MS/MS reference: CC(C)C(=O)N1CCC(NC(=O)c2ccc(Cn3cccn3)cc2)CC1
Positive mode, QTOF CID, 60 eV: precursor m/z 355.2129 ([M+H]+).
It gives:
mz: [77.039, 79.029, 80.049, 82.065, 84.081, 89.039, 91.054, 103.054, 104.050, 105.034, 106.065, 114.092, 118.042, 119.086, 130.066, 134.061, 146.097, 156.068, 157.077, 185.071]
intensity: [39, 40, 4, 75, 10, 34, 15, 17, 7, 100, 8, 4, 10, 32, 32, 5, 12, 27, 95, 22]
annotation: ["C6H5+", "C4H3N2+", "C5H6N+", "C5H8N+", "C5H10N+", "C7H5+", "C7H7+", "C8H7+", "C7H6N+", "C7H5O+", "C7H8N+", "C6H12NO+", null, null, "C9H8N+", "C8H8NO+", "C10H12N+", "C10H8N2+", "C10H9N2+", "C11H9N2O+"]
